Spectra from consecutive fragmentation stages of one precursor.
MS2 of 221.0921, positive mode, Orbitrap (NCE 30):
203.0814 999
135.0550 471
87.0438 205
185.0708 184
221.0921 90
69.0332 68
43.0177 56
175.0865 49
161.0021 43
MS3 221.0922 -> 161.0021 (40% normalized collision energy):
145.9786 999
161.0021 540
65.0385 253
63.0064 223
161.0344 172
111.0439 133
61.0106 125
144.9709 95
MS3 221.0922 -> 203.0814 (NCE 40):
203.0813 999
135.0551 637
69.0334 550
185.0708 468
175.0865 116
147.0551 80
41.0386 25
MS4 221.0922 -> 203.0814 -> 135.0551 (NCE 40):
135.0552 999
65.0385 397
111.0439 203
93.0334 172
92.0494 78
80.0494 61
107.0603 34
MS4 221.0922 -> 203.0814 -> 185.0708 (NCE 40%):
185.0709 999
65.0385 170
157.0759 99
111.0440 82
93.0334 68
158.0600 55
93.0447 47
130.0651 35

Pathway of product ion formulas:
C11H13N2O3+ -(H2O)-> C11H11N2O2+ -(C4H4O)-> C7H7N2O+
C11H13N2O3+ -(H2O)-> C11H11N2O2+ -(H2O)-> C11H9N2O+
- What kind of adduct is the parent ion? [M+H]+
- Which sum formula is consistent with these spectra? C11H12N2O3
- Translate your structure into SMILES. O=C(O)CCCNc1nc2ccccc2o1
